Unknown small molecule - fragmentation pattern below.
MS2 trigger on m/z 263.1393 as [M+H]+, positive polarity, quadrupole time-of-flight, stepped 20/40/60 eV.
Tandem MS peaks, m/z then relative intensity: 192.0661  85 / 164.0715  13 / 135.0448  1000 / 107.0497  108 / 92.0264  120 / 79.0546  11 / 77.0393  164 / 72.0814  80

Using [M+H]+, the arithmetic 263.1393 - 1.0073 gives 262.1320 Da for M.
Considering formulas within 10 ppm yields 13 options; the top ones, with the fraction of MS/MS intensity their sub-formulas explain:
C14H18N2O3 +1.1 ppm, 100%
C7H18N8OS -1.5 ppm, 100%
C7H15FN8O2 +7.0 ppm, 100%
Coverage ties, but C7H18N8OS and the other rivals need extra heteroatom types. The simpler C14H18N2O3 is right (+1.1 ppm; RDBE 7).
Peak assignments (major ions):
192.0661 C10H10NO3+, loss of pyrrolidine (C4H9N)
135.0448 C8H7O2+, loss of C6H12N2O; methylenedioxybenzyl or methoxybenzoyl
107.0497 C7H7O+, loss of C7H12N2O2
92.0264 C6H4O+, loss of C8H15N2O2
77.0393 C6H5+, loss of C8H14N2O3; phenyl
Structural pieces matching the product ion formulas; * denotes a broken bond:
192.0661 *C(=O)CNC(=O)c1ccc(OC)cc1
135.0448 *C(=O)c1ccc(OC)cc1
107.0497 *c1ccc(OC)cc1
92.0264 *Oc1ccc(*)cc1
Verdict: COc1ccc(C(=O)NCC(=O)N2CCCC2)cc1 (formula C14H18N2O3).
